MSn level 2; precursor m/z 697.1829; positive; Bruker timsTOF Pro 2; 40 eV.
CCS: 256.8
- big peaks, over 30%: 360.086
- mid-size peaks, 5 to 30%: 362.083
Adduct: [2M+Na]+
Formula: C14H18F3NO3S
